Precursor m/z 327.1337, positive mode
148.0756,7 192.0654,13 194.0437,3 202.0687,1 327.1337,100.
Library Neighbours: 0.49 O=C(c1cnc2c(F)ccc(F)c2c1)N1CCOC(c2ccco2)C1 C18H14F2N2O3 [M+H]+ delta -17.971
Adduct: [M+H]+
Formula: C18H18N2O4
Smiles: COc1cc(=O)n2c(c1C(=O)Nc1ccc(C(C)=O)cc1)CCC2
Instrument: Orbitrap ID-X
Collision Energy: 20% (normalized)
